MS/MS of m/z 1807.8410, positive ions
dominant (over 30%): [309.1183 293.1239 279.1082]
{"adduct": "[M+H]+", "formula": "C82H134O43", "fragments": "309.1183 C12H21O9+, 293.1239 C12H21O8+, 279.1082 C11H19O8+", "np_class": "Terpenoids > Triterpenoids > Oleanane triterpenoids", "groups": "ester, alcohol, glycoside", "name": "Clematichinenoside AR", "smiles": "CC1OC(OCC2OC(OC3C(CO)OC(OC4COC(OC5C(O)C(C)OC(OC6C(OC7CCC8(C)C(CCC9(C)C8CC=C8C%10CC(C)(C)CCC%10(C(=O)OC%10OC(COC%11OC(CO)C(OC%12OC(C)C(O)C(O)C%12O)C(O)C%11O)C(O)C(O)C%10O)CCC89C)C7(C)C)OCC(O)C6O)C5O)C(O)C4O)C(O)C3O)C(O)C(O)C2O)C(O)C(O)C1O", "instrument": "Orbitrap ID-X", "collision_energy": "15% (normalized)"}
